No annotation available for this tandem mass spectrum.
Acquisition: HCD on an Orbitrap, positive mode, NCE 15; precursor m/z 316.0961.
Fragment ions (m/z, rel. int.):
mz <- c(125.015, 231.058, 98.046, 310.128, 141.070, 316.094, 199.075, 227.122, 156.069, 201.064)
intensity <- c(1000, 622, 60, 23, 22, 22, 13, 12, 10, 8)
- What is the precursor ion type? [M+H]+
- Suggest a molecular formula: C15H14ClN5O
- Structure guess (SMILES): Clc1ccc(COc2ccc(CNc3nn[nH]n3)cc2)cc1
